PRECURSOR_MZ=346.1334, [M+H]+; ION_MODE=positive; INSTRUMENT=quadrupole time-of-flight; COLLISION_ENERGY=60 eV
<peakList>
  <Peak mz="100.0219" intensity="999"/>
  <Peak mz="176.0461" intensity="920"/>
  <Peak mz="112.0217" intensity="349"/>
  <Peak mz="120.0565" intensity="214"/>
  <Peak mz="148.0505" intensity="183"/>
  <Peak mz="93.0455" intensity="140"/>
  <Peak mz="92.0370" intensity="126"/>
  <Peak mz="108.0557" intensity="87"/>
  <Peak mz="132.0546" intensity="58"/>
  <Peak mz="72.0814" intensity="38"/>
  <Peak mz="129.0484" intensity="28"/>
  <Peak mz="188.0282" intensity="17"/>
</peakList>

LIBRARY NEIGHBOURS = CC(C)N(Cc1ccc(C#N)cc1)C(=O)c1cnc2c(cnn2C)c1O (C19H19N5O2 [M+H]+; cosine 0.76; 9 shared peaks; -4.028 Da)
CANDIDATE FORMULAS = C16H25ClNO3P (+0.2 ppm), C16H19N5O2S (+0.5 ppm), C13H17F2N5O4 (+3.7 ppm), C13H25F2NO3S2 (+5.0 ppm); 65 CHNOPSFCl formulas within 10 ppm
FORMULA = C16H19N5O2S
PRECURSOR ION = C16H20N5O2S+
SMILES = CC(C)N(CCc1nccs1)C(=O)c1cnc2c(cnn2C)c1O
NAME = 4-hydroxy-1-methyl-N-(propan-2-yl)-N-[2-(1,3-thiazol-2-yl)ethyl]-1H-pyrazolo[3,4-b]pyridine-5-carboxamide
